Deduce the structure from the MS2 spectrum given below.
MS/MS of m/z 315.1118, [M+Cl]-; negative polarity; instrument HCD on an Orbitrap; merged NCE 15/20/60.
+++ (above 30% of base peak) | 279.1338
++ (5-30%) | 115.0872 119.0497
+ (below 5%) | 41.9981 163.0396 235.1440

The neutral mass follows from [M+Cl]- as 315.1118 - 34.9694 = 280.1424 Da.
8 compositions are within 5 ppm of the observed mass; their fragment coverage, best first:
C14H20N2O4 +0.3 ppm, 99%
C9H21ClN6O2 +3.4 ppm, 95%
C8H21N6O3P +4.0 ppm, 95%
C12H22F2N2OS +1.1 ppm, 94%
With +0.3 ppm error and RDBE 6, C14H20N2O4 fits the fragments better than the alternatives.
Product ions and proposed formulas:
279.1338 C14H19N2O4-, loss of hydrogen chloride (ClH)
119.0497 C8H7O-, loss of C6H13ClN2O3
115.0872 C5H11N2O-, loss of C9H9ClO3
The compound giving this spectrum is Val-Tyr, C14H20N2O4, SMILES CC(C)C(N)C(=O)NC(Cc1ccc(O)cc1)C(=O)O.
Which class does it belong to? Carboxylic acids and derivatives / Amino acids, peptides, and analogues
